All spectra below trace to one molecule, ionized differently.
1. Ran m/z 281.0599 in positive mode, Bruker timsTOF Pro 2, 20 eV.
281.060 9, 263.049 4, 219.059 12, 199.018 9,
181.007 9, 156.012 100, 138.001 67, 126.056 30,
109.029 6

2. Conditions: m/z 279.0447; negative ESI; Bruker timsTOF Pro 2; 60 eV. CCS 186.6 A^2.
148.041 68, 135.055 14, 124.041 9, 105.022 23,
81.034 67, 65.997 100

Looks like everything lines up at 280.0526 from 281.0599 as [M+H]+; 280.0520 from 279.0447 as [M-H]- neutral.
Q: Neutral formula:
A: C12H12N2O4S
Q: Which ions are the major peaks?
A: from the [M-H]- precursor, 124.041 C6H6NO2-; 81.034 C5H5O-
Q: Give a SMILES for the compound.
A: Cc1ccc(C(=O)NCCc2nc(C(=O)O)cs2)o1
